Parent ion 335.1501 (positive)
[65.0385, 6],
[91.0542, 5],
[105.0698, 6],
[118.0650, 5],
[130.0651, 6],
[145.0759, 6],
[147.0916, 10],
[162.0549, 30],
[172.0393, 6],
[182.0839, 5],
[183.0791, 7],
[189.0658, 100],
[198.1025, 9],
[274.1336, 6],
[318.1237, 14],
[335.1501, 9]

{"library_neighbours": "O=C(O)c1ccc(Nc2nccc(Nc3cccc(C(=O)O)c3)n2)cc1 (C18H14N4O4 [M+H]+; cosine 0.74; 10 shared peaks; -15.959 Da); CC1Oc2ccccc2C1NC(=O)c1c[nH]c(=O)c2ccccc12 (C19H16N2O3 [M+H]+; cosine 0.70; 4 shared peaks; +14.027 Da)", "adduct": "[M+H]+", "neutral_mass": "334.1430", "formula": "C19H18N4O2", "fragments": "318.1237 C19H16N3O2+, 274.1336 C18H16N3+, 198.1025 C12H12N3+, 183.0791 C11H9N3+, 182.0839 C12H10N2+, 118.0650 C8H8N+, 105.0698 C8H9+, 91.0542 C7H7+", "smiles": "Cc1cc(C)cc(Nc2nccc(Nc3ccc(C(=O)O)cc3)n2)c1", "instrument": "Orbitrap ID-X", "collision_energy": "NCE 60"}
